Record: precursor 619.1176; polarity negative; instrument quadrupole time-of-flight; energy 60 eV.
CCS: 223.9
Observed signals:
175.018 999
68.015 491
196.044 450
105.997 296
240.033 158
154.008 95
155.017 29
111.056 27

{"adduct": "[2M-H]-", "neutral_mass": "310.0623", "formula": "C13H14N2O5S", "rdbe": "8", "smiles": "Cc1ccc(S(=O)(=O)NC(C)c2ccon2)cc1C(=O)O", "name": "2-methyl-5-{[1-(1,2-oxazol-3-yl)ethyl]sulfamoyl}benzoic acid"}
